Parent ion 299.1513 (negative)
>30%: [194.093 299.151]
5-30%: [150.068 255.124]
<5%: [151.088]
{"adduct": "[M-H]-", "formula": "C16H20N4O2", "fragments": "255.124 C14H15N4O-; 194.093 C9H12N3O2-; 151.088 C8H11N2O-; 150.068 C7H8N3O-", "smiles": "c1cncc(CCNC(=O)c2n[nH]c3c2CC(C)OC3C)c1", "instrument": "Bruker timsTOF Pro 2", "collision_energy": "20 eV", "ccs": "189.1"}
